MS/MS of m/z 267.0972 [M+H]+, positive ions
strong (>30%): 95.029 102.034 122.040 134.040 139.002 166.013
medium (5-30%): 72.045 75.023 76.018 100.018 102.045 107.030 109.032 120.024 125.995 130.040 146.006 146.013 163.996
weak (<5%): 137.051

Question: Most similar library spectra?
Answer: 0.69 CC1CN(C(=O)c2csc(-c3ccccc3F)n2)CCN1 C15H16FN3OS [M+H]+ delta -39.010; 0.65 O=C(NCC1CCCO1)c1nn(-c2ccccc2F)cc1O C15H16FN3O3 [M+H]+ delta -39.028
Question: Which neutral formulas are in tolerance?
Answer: C18H12F2 (-2.9 ppm), C7H14F4N2O4 (+3.6 ppm), C13H15FN2OS (+3.8 ppm), C10H19FN2OS2 (-8.9 ppm); 26 CHNOPSFCl formulas within 10 ppm
Question: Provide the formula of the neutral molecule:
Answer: C13H15FN2OS
Question: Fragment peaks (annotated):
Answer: 166.013 C8H5FNS+, 146.006 C8H4NS+, 139.002 C7H4FS+, 122.040 C7H5FN+, 102.034 C7H4N+, 95.029 C6H4F+, 75.023 C6H3+, 72.045 C3H6NO+
Question: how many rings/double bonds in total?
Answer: 7
Question: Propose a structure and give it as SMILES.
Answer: CC(C)CNC(=O)CSc1ccc(C#N)cc1F
Question: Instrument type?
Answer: Bruker timsTOF Pro 2
Question: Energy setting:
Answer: 60 eV
